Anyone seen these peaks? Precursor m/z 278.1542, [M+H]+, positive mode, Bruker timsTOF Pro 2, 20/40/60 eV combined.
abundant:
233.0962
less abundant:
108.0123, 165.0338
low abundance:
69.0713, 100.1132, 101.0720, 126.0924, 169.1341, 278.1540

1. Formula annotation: C11H23N3O3S
2. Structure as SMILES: S(=O)(=O)(CCNC(=O)N(C)CC1CCC1)NCC
